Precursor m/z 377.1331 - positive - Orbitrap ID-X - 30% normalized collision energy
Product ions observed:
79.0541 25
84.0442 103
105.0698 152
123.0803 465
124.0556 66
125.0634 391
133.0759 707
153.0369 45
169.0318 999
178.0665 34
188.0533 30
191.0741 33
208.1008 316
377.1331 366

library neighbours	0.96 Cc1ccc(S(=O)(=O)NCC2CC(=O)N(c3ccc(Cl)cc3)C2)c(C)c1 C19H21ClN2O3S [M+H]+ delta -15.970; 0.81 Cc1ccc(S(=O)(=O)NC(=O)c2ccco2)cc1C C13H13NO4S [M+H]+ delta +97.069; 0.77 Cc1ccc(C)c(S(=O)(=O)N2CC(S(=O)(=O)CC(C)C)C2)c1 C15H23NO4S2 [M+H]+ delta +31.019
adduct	[M+H]+
candidate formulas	C19H21FN2O3S (+0.4 ppm), C11H23ClF2N6O2S (-0.4 ppm), C17H23F2O5P (+1.9 ppm), C13H27Cl2FN4OS (-2.2 ppm), C16H19F3N2O5 (+3.2 ppm); 65 CHNOPSFCl formulas within 5 ppm
formula	C19H21FN2O3S
fragments	169.0318 C8H9O2S+, 153.0369 C8H9OS+, 124.0556 C7H7FN+, 105.0698 C8H9+, 84.0442 C4H6NO+
smiles	Cc1ccc(S(=O)(=O)NCC2CC(=O)N(c3ccc(F)cc3)C2)cc1C
